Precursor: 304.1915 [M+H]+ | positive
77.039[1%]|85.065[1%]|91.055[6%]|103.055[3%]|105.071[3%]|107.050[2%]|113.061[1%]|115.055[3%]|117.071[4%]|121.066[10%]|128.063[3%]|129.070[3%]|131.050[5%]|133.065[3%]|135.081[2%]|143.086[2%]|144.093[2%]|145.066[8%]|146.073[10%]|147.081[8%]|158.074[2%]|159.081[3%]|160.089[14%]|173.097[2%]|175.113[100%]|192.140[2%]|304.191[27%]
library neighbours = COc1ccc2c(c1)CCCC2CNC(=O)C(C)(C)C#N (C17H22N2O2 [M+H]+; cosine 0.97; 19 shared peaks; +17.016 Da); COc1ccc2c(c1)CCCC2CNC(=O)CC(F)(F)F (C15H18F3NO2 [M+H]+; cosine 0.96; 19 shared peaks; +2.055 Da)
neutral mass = 303.1834
formula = C18H25NO3
precursor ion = C18H26NO3+
groups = amide; methoxy; benzene ring
name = N-[(6-methoxy-1,2,3,4-tetrahydronaphthalen-1-yl)methyl]oxane-3-carboxamide
smiles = O=C(NCC1CCCc2cc(OC)ccc21)C1CCCOC1
instrument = Bruker timsTOF Pro 2
collision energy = 20/40/60 eV combined
ccs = 172.8
